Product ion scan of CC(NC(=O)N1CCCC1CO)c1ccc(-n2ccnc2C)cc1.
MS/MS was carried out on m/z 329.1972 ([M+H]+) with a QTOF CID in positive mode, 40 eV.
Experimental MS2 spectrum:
0-5%: 118.0656 | 5-30%: 158.0842, 185.1043 | 30-100%: 228.1136
